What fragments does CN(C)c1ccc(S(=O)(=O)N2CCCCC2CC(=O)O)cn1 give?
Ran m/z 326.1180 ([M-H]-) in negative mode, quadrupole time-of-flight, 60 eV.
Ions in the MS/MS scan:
63.9633 | 0.03 O2S-; 64.9716 | 0.03 HO2S-; 77.9666 | 0.02 NO2S-; 91.0306 | 0.05; 106.0543 | 0.10 C6H6N2-; 121.0403 | 0.04; 121.0638 | 0.15; 121.0767 | 1.00 C7H9N2-; 122.0478 | 0.10; 134.0720 | 0.17; 153.0125 | 0.07 C6H5N2OS-; 170.0104 | 0.25; 184.0185 | 0.10 C6H6N3O2S-; 185.0257 | 0.07; 185.0396 | 0.34 C7H9N2O2S-; 198.0349 | 0.02 C7H8N3O2S-; 200.0494 | 0.19 C7H10N3O2S-
CCS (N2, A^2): 176.3
